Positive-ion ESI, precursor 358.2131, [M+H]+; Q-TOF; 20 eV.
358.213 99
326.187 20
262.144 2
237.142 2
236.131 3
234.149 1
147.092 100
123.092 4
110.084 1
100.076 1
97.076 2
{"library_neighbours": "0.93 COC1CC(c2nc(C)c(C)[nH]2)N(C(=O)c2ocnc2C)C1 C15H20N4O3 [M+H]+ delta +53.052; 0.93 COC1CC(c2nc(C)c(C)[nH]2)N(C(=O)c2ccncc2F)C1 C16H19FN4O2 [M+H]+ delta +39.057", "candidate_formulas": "C20H27N3O3 (+1.6 ppm), C17H31ClF3NO (+3.3 ppm), C19H32ClNO3 (-3.5 ppm); 41 CHNOPSFCl formulas within 10 ppm", "formula": "C20H27N3O3", "neutral_losses": "CH4O (methanol) to 326.187", "groups": "amide, methoxy, benzene ring, pyrrolidine, imidazole", "smiles": "Cc1ccc(C)c(OCC(=O)N2CC(OC)CC2c2nc(C)c(C)[nH]2)c1"}
